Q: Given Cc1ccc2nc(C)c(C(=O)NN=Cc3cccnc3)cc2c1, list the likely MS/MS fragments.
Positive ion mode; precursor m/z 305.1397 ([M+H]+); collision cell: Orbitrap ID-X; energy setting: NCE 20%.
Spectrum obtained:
small (<5%): 199.0866 [C12H11N2O+]	201.1022 [C12H13N2O+]	158.0964 [C11H12N+] | medium (5-30%): 184.0757 [C12H10NO+] | large (>30%): 305.1394 [C18H17N4O+]
